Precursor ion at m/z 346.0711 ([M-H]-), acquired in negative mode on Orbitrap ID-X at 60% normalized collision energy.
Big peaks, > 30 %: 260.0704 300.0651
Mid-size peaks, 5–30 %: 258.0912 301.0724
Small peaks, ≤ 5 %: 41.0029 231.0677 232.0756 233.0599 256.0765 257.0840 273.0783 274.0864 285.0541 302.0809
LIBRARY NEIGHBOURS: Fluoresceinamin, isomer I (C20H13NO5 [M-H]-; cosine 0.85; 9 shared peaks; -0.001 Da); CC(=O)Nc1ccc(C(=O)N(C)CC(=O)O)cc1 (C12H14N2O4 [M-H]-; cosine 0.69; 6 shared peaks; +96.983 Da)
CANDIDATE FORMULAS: C15H14ClN5O3 (-0.4 ppm), C20H13NO5 (-2.9 ppm), C10H17ClF3N5OS (-3.1 ppm), C10H14ClF4N5O2 (+3.3 ppm), C18H12F3NO3 (+4.2 ppm); 49 CHNOPSFCl formulas within 5 ppm
FORMULA: C20H13NO5
FRAGMENTS: 302.0809 C19H12NO3-, 301.0724 C19H11NO3-, 300.0651 C19H10NO3-, 285.0541 C19H9O3-, 274.0864 C18H12NO2-, 273.0783 C18H11NO2-, 258.0912 C18H12NO-, 41.0029 C2HO-
CLASS: Benzopyrans / 1-benzopyrans
NAME: 5-Aminofluorescein
SMILES: C12(OC(=O)c3cc(N)ccc31)c1ccc(O)cc1Oc1cc(O)ccc12
